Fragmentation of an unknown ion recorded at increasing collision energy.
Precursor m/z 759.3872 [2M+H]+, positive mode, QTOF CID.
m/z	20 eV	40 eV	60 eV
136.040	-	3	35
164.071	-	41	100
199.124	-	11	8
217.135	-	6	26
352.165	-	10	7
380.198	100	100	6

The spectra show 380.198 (C22H26N3O3+) as the strongest signal at low energy, with 164.071 (C9H10NO2+) taking its place at high energy.
formula: C22H25N3O3
smiles: CCOc1nc(C)ccc1C(=O)N1CCC(C2C(=O)Nc3ccccc32)CC1
